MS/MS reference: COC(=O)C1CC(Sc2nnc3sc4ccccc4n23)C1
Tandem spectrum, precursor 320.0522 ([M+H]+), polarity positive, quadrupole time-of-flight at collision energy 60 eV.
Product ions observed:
major: 149.017,105.045
moderate: 122.006,108.003 [C6H4S+],71.049 [C4H7O+],81.034 [C5H5O+],123.014,187.034,102.034,85.065 [C5H9O+],207.999 [C8H6N3S2+],96.003 [C5H4S+],191.982,151.013,78.034,165.979
minor: 136.021,177.978,134.006,113.060 [C6H9O2+]
